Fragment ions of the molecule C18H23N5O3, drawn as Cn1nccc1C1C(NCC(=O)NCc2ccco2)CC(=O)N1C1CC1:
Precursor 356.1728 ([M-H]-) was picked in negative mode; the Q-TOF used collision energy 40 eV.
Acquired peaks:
> 30 %: 73.0412 / 153.0671 | 5–30 %: 79.0188 / 94.0299 / 96.0455 / 161.0588 / 202.0991 | ≤ 5 %: 67.0197 / 83.0249 / 187.0760
